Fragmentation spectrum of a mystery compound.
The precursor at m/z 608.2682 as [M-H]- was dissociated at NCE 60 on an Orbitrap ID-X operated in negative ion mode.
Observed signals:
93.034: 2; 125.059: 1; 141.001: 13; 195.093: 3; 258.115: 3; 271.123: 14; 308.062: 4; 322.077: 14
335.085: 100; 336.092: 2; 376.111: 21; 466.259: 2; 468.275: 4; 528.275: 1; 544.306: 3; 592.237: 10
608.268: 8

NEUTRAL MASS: 609.2774
PRECURSOR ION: C35H38N5O3S-
FRAGMENTS: 592.237 C34H34N5O3S-, 468.275 C29H34N5O-, 335.085 C19H15N2O2S-, 195.093 C13H11N2-, 141.001 C6H5O2S-
FORMULA: C35H39N5O3S
RDBE: 19
GROUPS: aniline nitrogen, sulfonamide, benzene ring, pyridine
SMILES: c1cc(-c2ccc(NS(=O)(=O)c3ccccc3)cn2)ccc1CCCc1nn(Cc2ccc(C(C)(C)C)cc2)c(=O)n1CC
